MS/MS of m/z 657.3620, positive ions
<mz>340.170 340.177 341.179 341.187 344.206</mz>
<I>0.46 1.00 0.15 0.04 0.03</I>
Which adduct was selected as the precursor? [2M+Na]+
Give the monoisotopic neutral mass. 317.1852
Assigned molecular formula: C16H23N5O2
MS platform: Bruker timsTOF Pro 2
Which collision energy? 20/40/60 eV combined
CCS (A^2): 267.6
